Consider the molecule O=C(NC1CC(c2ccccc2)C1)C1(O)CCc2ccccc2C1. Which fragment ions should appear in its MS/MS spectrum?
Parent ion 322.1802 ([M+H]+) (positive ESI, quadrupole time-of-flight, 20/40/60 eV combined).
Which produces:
mass/charge,I(rel),assignment
91.0551,449,C7H7+
103.0555,21,C8H7+
115.0551,54,C9H7+
116.0629,105,C9H8+
128.0628,23,C10H8+
129.0706,92,C10H9+
131.0867,999,C10H11+
304.1708,47,C21H22NO+
322.1815,103,C21H24NO2+
CCS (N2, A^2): 181.1
